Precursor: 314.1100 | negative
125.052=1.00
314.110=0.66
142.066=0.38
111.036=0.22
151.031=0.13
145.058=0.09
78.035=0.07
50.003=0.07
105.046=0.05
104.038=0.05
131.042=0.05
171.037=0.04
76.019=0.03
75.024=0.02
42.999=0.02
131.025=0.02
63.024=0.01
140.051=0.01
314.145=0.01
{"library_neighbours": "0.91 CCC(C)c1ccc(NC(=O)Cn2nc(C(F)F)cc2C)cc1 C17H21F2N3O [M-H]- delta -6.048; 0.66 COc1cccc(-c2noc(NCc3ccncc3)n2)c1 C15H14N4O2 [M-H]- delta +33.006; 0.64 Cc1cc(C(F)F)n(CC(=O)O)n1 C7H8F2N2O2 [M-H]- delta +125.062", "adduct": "[M-H]-", "candidate_formulas": "C12H24ClFNO3P (+2.0 ppm), C17H15F2N3O (-3.3 ppm), C10H20F2N3O4P (+4.2 ppm); 20 CHNOPSFCl formulas within 5 ppm", "formula": "C17H15F2N3O", "fragments": "142.066 C10H8N-, 125.052 C6H6FN2-, 111.036 C5H4FN2-", "groups": "amide; benzene ring; pyrazole", "smiles": "Cc1cc(C(F)F)nn1CC(=O)Nc1cccc2ccccc12", "instrument": "Orbitrap ID-X, MSn scans merged into one pseudo-MS2", "collision_energy": "NCE 20/40/45/60 merged"}
